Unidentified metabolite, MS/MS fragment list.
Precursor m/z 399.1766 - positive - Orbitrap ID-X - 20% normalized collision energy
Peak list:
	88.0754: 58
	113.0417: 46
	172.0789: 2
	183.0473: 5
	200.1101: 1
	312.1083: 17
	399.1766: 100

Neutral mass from [M+H]+: 399.1766 - 1.0073 = 398.1693 Da.
Accurate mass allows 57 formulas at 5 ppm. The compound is C19H30N2O3S2 (-1.2 ppm, 6 rings plus double bonds).
Interpretation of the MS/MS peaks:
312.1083 C15H22NO2S2+, loss of morpholine (C4H9NO)
183.0473 C9H11O2S+, loss of C10H20N2OS
113.0417 C6H9S+, loss of C13H22N2O3S
88.0754 C4H10NO+, loss of C15H21NO2S2
For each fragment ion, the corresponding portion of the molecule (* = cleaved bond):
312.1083 *C1(CNS(=O)(=O)c2cc(C)c(C)cc2C)CCSCC1
183.0473 *S(=O)(=O)c1cc(C)c(C)cc1C
113.0417 *CC1(*)CCSCC1
88.0754 *N1CCOCC1
Structure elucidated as C1(CNS(=O)(=O)c2cc(C)c(C)cc2C)(N2CCOCC2)CCSCC1; its formula is C19H30N2O3S2.
